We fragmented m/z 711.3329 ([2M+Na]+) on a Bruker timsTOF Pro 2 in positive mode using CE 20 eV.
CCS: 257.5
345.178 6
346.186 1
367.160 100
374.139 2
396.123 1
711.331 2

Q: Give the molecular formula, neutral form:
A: C17H23F3N2O2
